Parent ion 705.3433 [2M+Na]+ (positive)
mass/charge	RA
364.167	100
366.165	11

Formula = C16H27N3O3S
Fragments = 364.167 C16H27N3NaO3S+
Instrument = Bruker timsTOF Pro 2
Collision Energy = 40 eV
Ccs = 261.9
